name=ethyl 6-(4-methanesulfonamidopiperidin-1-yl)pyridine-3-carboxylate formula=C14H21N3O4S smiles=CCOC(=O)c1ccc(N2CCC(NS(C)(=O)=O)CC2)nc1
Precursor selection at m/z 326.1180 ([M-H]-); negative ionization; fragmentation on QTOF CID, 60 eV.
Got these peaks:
63.962 55
77.978 25
78.973 89
78.986 58
92.039 13
93.997 96
104.989 36
120.013 100
120.068 18
149.035 23
165.067 26
193.098 25
Collision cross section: 185.9
